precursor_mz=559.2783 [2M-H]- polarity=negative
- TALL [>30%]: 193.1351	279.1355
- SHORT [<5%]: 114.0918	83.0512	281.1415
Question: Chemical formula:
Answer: C14H20N2O4
Question: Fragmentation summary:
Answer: 279.1355 C14H19N2O4-, 193.1351 C11H17N2O-
Question: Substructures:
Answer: carboxylic acid; amide; piperidine
Question: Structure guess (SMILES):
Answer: CCCCC(=O)N1CCC(c2cc(C(=O)O)on2)CC1
Question: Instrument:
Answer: Bruker timsTOF Pro 2
Question: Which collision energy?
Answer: 40 eV
Question: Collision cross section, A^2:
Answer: 242.8
